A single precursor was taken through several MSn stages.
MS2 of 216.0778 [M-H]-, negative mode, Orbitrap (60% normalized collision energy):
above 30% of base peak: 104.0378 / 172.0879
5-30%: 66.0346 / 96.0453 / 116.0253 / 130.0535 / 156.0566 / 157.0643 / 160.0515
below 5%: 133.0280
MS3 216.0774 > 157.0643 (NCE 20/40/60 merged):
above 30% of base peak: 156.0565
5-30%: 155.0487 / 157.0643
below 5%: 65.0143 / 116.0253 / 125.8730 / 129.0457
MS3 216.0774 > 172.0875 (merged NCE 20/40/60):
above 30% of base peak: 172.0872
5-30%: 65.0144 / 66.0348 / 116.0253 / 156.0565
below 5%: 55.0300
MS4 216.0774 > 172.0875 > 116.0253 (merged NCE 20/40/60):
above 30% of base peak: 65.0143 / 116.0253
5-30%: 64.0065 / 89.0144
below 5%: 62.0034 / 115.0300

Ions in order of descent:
C11H10N3O2- -(C2H3O2)-> C9H7N3-
C11H10N3O2- -(CO2)-> C10H10N3- -(C4H8)-> C6H2N3-
1. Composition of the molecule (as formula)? C11H11N3O2
2. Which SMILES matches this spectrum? Cn1ncc2c(C(=O)O)cc(C3CC3)nc21
